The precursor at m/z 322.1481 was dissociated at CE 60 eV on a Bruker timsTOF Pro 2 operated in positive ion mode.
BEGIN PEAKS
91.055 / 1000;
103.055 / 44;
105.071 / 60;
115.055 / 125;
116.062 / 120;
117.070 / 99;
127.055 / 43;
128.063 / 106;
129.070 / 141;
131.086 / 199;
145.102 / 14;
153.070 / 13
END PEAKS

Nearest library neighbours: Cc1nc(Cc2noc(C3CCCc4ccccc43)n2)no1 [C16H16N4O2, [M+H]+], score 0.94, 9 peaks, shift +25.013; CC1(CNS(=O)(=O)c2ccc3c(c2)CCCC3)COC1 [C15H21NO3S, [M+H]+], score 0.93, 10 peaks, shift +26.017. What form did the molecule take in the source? [M+H]+. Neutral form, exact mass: 321.1399. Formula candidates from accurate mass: C11H22F3NO6 (+2.8 ppm), C17H23NO3S (+3.0 ppm), C11H24N5O2PS (+6.2 ppm), C10H17F6N5 (+6.3 ppm); 31 CHNOPSFCl formulas within 10 ppm. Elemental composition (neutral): C17H23NO3S. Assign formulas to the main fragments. 131.086 C10H11+; 129.070 C10H9+; 91.055 C7H7+. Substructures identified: amide; sulfone; benzene ring. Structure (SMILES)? CC1C(NC(=O)CC2CC2Cc2ccccc2)CCS1(=O)=O.
